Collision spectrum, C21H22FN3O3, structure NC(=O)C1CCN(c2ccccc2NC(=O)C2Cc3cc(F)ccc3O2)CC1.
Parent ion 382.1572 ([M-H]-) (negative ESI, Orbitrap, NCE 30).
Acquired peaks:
mz                 RelativeIntensity  annotation
41.9981            43                 CNO-
80.0501            9                  C5H6N-
92.0502            3                  C6H6N-
98.0608            11                 C5H8NO-
107.0612           25                 C6H7N2-
110.0610           7                  C6H8NO-
117.0456           6                  C7H5N2-
119.0615           2                  C7H7N2-
135.0249           2                  C8H4FO-
137.0406           27                 C8H6FO-
163.0199           13                 C9H4FO2-
200.1193           28                 C12H14N3-
201.1035           2                  C12H13N2O-
218.1300           100                C12H16N3O-
382.1591           25                 C21H21FN3O3-
